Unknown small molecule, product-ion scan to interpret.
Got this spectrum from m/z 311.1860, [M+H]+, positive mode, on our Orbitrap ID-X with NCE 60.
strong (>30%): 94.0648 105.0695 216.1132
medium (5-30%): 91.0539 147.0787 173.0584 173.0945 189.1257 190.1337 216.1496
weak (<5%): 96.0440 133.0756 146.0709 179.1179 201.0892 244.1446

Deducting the [M+H]+ adduct from the precursor gives 311.1860 - 1.0073 = 310.1787 Da.
Candidate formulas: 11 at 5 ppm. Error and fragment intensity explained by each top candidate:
C8H20F2N10O -0.8 ppm, 77%
C18H22N4O -2.1 ppm, 100%
C11H19FN10 +2.9 ppm, 71%
Record: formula C18H22N4O; mass accuracy -2.1 ppm; RDBE 10; chosen by fragment support.
Observed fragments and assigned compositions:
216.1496 C13H18N3+, loss of C5H5NO
216.1132 C12H14N3O+, loss of C6H9N
190.1337 C11H16N3+, loss of C7H7NO
173.0945 C10H11N3+, loss of C8H12NO
173.0584 C9H7N3O+, loss of C9H16N
147.0787 C8H9N3+, loss of C10H14NO
94.0648 C6H8N+, loss of C12H15N3O
For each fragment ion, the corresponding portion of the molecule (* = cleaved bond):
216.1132 *C(=O)Nc1ccc2nc(CC(C)C)[nH]c2c1
190.1337 *Nc1ccc2nc(CC(C)C)[nH]c2c1
173.0584 *Cc1nc2ccc(NC(*)=O)cc2[nH]1
147.0787 *Cc1nc2ccc(N*)cc2[nH]1
We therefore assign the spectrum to CC(C)Cc1nc2ccc(NC(=O)C(C)n3cccc3)cc2[nH]1, a compound of formula C18H22N4O.
